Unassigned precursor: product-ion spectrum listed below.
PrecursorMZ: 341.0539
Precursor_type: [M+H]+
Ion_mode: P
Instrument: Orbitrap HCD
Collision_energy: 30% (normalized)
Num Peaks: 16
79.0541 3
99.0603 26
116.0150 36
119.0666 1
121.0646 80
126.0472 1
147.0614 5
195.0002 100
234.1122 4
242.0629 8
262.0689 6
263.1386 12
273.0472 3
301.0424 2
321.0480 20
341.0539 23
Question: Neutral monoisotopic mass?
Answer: 340.0475
Question: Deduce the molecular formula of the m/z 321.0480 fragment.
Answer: C10H14FN4O3S2+
Question: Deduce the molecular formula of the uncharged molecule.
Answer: C10H14F2N4O3S2
Question: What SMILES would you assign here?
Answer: CS(=O)(=O)Nc1nnc(NC(=O)C2CCCC(F)(F)C2)s1
